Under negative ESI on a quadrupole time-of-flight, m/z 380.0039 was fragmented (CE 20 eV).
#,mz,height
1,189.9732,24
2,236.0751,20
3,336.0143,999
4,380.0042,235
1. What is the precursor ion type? [M-H]-
2. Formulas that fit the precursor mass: C13H16ClNO6S2 (+1.1 ppm), C12H11ClF6NO2P (-2.2 ppm), C9H10Cl2FN9OS (+5.7 ppm); 168 CHNOPSFCl formulas within 10 ppm
3. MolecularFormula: C13H16ClNO6S2
4. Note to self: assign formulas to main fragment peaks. 336.0143 C12H15ClNO4S2-
5. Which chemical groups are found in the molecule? carboxylic acid; sulfone; sulfonamide; benzene ring; aryl chloride
6. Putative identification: 3-chloro-4-{[(1,1-dioxo-1lambda6-thian-3-yl)methyl]sulfamoyl}benzoic acid
7. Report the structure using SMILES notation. O=C(O)c1ccc(S(=O)(=O)NCC2CCCS(=O)(=O)C2)c(Cl)c1
